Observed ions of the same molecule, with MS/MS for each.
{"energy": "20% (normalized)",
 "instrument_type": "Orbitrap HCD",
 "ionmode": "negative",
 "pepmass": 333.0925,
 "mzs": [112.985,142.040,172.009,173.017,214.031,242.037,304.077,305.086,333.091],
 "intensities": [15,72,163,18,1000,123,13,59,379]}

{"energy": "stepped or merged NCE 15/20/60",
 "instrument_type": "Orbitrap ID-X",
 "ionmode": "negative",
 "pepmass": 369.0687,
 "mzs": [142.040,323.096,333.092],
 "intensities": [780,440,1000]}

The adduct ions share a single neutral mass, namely 334.0998 from 333.0925 as [M-H]-, 334.0993 from 369.0687 as [M+Cl]-.
Question: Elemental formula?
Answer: C17H14N6S
Question: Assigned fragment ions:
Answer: from the [M-H]- precursor, 242.037 C10H6N6S-; 172.009 C9H4N2S-
Question: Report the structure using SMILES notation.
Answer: c1(NCc2ccccc2)nc(-c2cccc(-n3cnnn3)c2)cs1
